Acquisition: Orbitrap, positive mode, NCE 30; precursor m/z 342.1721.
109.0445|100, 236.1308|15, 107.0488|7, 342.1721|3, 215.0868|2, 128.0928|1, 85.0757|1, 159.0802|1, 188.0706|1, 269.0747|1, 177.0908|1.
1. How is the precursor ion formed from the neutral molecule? [M+H]+
2. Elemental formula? C18H20FN5O
3. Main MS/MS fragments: 109.0445 C7H6F+; 107.0488 C7H7O+
4. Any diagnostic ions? 109.0445 = fluorobenzyl
5. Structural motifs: benzene ring, aryl fluoride
6. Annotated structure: CCCn1nnnc1NCc1ccccc1OCc1ccc(F)cc1
